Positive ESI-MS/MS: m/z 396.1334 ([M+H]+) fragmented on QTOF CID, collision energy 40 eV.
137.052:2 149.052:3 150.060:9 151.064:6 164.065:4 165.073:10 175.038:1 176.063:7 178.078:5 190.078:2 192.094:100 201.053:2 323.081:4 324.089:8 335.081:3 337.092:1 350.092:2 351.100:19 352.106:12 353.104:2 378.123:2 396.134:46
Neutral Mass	395.1257
Formula	C19H17F4N3O2
Fragments	352.106 C17H14F4N3O+, 192.094 C10H11FN3+, 178.078 C9H9FN3+
Smiles	Cn1c(N2CCOC(c3cccc(OC(F)(F)F)c3)C2)nc2ccc(F)cc21
